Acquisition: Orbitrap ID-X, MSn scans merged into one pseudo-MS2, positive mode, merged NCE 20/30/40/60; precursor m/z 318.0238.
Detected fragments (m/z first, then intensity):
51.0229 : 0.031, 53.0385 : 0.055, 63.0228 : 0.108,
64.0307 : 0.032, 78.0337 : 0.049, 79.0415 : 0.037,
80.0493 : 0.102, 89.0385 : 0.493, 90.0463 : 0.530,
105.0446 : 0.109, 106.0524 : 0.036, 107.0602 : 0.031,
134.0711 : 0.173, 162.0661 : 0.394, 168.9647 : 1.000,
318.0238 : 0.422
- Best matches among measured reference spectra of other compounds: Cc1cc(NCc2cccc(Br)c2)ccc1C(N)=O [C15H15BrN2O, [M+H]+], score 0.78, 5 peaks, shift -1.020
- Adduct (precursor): [M+H]+
- Write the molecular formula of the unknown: C14H12BrN3O
- Major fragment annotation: 168.9647 C7H6Br+, 90.0463 C7H6+, 89.0385 C7H5+
- Which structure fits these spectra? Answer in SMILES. Brc1ccc(CNc2cc(-c3ccco3)[nH]n2)cc1
